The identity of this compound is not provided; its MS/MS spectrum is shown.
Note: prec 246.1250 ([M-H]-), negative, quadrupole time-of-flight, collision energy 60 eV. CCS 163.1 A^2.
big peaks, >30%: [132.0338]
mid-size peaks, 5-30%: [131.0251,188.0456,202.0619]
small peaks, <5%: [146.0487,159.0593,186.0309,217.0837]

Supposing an [M-H]- ion, M works out to 246.1250 + 1.0073 = 247.1323 Da.
Candidates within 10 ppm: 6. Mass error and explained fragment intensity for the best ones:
C13H17N3O2 +0.8 ppm, 95%
C8H18ClN7 +4.3 ppm, 95%
C11H22NO3P -5.9 ppm, 78%
C12H22ClNO2 -6.6 ppm, 74%
Tie-break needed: C13H17N3O2 = C8H18ClN7 on fragment coverage. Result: C13H17N3O2 (+0.8 ppm, RDBE 7).
Here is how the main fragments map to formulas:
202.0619 C10H8N3O2-, loss of C3H8
188.0456 C9H6N3O2-, loss of C4H10
146.0487 C8H6N2O-, loss of C5H10NO
132.0338 C7H4N2O-, loss of C6H12NO
131.0251 C7H3N2O-, loss of C6H13NO
Which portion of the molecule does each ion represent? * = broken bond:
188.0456 *Oc1nc2cc(C(=O)N(*)C)ccc2[nH]1
146.0487 *COc1nc2cc(*)ccc2[nH]1
132.0338 *Oc1nc2cc(*)ccc2[nH]1
131.0251 *Oc1nc2cc(*)ccc2[nH]1
All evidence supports C13H17N3O2 with the connectivity CCOc1nc2cc(C(=O)N(C)CC)ccc2[nH]1.
